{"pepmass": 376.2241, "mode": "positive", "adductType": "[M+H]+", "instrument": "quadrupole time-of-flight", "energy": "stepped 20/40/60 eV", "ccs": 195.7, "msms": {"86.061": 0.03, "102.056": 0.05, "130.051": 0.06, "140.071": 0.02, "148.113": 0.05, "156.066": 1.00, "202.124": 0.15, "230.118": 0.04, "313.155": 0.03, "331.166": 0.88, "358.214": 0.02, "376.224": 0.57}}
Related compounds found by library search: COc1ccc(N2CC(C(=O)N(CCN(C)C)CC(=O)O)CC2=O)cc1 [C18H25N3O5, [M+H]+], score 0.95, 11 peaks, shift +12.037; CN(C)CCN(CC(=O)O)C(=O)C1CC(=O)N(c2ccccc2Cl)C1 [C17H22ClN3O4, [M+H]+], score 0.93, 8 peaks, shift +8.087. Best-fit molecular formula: C20H29N3O4. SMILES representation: Cc1cc(C)c(N2CC(C(=O)N(CCN(C)C)CC(=O)O)CC2=O)c(C)c1. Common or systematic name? 2-{N-[2-(dimethylamino)ethyl]-1-[5-oxo-1-(2,4,6-trimethylphenyl)pyrrolidin-3-yl]formamido}acetic acid.
